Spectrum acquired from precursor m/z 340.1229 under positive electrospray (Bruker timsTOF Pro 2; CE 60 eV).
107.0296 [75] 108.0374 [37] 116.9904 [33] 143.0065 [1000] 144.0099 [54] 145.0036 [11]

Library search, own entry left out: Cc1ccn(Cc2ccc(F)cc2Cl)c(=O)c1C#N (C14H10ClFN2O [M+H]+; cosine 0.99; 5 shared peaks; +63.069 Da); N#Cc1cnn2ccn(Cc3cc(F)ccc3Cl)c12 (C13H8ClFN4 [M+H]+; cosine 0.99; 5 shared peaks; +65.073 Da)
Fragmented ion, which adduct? [M+H]+
neutral_monoisotopic_mass: 339.1150
Which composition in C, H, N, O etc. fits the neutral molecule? C16H19ClFN3O2
Which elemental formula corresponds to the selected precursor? C16H20ClFN3O2+
Main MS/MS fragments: 143.0065 C7H5ClF+; 108.0374 C7H5F+; 107.0296 C7H4F+
What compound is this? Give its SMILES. Cc1noc(C(NCc2ccc(F)c(Cl)c2)C2CCOCC2)n1
